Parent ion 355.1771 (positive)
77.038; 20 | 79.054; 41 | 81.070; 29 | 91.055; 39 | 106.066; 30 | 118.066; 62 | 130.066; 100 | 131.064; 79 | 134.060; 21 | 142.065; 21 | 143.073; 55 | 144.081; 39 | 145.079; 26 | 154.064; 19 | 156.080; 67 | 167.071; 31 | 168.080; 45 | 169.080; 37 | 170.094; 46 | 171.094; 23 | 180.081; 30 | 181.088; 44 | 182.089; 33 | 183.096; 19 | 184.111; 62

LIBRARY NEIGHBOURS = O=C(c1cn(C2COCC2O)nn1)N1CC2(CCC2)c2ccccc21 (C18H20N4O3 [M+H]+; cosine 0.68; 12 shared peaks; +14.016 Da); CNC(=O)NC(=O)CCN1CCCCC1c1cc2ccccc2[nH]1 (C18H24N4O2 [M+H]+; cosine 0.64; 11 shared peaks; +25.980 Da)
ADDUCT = [M+H]+
FORMULA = C19H22N4O3
PRECURSOR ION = C19H23N4O3+
FRAGMENTS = 184.111 C13H14N+, 168.080 C12H10N+, 143.073 C10H9N+, 130.066 C9H8N+, 118.066 C8H8N+
RDBE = 11
SMILES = O=C(c1cn(C2COCC2O)nn1)N1CC2(CCCC2)c2ccccc21
NAME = (3S,4R)-4-[4-({1',2'-dihydrospiro[cyclopentane-1,3'-indol]-1'-yl}carbonyl)-1H-1,2,3-triazol-1-yl]oxolan-3-ol
INSTRUMENT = Bruker timsTOF Pro 2
COLLISION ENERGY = 60 eV
CCS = 185.1
